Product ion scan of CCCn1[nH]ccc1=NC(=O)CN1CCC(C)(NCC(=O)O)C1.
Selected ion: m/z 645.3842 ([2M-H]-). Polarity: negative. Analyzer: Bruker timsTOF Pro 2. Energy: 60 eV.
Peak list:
peak_mz = 247.157; 264.185; 276.186; 322.189
Relative = 14; 10; 9; 100
assignment = C13H19N4O-; C13H22N5O-; -; C15H24N5O3-
CCS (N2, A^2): 243.7
